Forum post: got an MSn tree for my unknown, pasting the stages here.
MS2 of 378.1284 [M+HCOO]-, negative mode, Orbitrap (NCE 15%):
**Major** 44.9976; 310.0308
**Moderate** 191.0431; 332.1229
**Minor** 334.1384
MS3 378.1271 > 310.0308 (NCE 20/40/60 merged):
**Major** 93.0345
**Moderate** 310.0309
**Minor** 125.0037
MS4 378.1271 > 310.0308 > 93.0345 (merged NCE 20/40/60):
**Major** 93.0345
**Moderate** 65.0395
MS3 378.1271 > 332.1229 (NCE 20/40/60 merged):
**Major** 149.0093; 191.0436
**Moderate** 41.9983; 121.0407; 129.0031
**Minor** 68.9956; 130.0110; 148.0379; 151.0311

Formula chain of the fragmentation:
C15H19F3N3O5- -(CH2O2)-> C14H17F3N3O3-
Molecular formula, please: C14H18F3N3O3
Structure, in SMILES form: CC(C(=O)NCC1CCOCC1)n1nc(C(F)(F)F)ccc1=O
